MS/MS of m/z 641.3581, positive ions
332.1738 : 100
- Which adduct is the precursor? [2M+Na]+
- exact_mass_neutral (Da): 309.1841
- Elemental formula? C19H23N3O
- Major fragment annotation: 332.1738 C19H23N3NaO+
- Which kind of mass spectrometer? Bruker timsTOF Pro 2
- Which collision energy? 60 eV
- CCS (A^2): 270.8
